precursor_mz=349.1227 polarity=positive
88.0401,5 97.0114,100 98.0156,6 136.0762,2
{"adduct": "[M+H]+", "neutral_mass": "348.1144", "formula": "C17H20N2O4S", "groups": "amide, methoxy, carbamate, benzene ring, thiophene", "name": "methyl N-{2-[(4-methoxyphenyl)[(thiophen-2-yl)methyl]carbamoyl]ethyl}carbamate", "smiles": "C(=O)(CCNC(=O)OC)N(Cc1cccs1)c1ccc(OC)cc1", "instrument": "Bruker timsTOF Pro 2", "collision_energy": "40 eV", "ccs": "181.7"}
